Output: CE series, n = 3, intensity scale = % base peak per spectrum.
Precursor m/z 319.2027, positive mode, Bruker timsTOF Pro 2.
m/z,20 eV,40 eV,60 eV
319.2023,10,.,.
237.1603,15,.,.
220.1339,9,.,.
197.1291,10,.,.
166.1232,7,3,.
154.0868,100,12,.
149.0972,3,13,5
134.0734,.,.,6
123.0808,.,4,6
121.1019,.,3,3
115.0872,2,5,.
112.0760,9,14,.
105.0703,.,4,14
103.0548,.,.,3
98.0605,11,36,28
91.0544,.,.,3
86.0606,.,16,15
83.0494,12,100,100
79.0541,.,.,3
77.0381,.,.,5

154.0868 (C8H12NO2+) dominates at low energy and 83.0494 (C5H7O+) at high energy.
adduct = [M+H]+
fragments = 237.1603 C13H21N2O2+, 154.0868 C8H12NO2+, 149.0972 C10H13O+, 112.0760 C6H10NO+, 105.0703 C8H9+, 98.0605 C5H8NO+, 86.0606 C4H8NO+, 83.0494 C5H7O+
formula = C18H26N2O3
smiles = Cc1cc(C)cc(OCCNC(=O)CCNC(=O)C2CC2C)c1
name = N-[2-(3,5-dimethylphenoxy)ethyl]-3-[(2-methylcyclopropyl)formamido]propanamide
